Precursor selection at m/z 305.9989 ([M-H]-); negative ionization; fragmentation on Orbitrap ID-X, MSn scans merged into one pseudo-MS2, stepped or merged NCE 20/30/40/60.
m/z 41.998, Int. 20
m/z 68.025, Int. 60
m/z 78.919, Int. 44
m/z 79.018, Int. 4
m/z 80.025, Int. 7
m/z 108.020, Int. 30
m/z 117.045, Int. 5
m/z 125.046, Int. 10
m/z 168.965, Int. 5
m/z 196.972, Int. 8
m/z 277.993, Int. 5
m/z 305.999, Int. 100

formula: C11H10BrN5O
fragments: 125.046 C4H5N4O-, 108.020 C4H2N3O-, 78.919 Br-, 68.025 C2H2N3-, 41.998 CNO-
groups: amide, benzene ring, aryl bromide
smiles: O=C(Cn1cncn1)NN=Cc1cccc(Br)c1
